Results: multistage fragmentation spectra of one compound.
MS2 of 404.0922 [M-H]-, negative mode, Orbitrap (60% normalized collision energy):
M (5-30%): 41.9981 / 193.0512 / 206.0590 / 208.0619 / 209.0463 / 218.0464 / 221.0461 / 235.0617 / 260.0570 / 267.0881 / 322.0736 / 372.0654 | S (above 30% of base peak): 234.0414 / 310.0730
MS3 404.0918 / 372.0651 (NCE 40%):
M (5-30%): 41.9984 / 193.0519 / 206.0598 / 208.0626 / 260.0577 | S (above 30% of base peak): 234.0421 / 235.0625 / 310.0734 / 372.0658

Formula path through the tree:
C21H15ClN5O2-, minus CH4O gives C20H11ClN5O-
1. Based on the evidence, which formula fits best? C21H16ClN5O2
2. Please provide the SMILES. COCCn1c(NC(=O)c2ccccc2Cl)c(C#N)c2nc3ccccc3nc21
